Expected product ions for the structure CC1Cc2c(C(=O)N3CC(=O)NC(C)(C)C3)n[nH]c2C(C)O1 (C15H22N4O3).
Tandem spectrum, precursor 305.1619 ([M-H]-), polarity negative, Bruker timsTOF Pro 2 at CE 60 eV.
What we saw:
	pic 91.018 / 26
	pic 91.055 / 5
	pic 92.032 / 4
	pic 105.034 / 6
	pic 106.041 / 8
	pic 107.062 / 100
	pic 119.061 / 3
	pic 131.049 / 5
	pic 132.056 / 49
	pic 134.048 / 38
	pic 135.042 / 3
	pic 135.058 / 8
	pic 147.055 / 20
	pic 148.064 / 9
	pic 150.066 / 12
	pic 162.064 / 3
CCS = 177.8
